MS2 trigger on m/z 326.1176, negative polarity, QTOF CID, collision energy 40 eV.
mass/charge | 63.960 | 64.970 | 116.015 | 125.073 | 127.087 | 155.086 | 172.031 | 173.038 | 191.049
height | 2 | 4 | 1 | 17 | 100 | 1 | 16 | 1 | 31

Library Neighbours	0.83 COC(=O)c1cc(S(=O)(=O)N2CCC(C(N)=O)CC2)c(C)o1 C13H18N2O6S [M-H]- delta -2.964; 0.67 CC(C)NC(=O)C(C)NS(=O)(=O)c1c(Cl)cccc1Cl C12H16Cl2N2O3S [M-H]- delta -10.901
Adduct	[M-H]-
Neutral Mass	327.1253
Formula	C14H21N3O4S
Smiles	CN1CC(NS(=O)(=O)N2CCCC2c2ccco2)CCC1=O
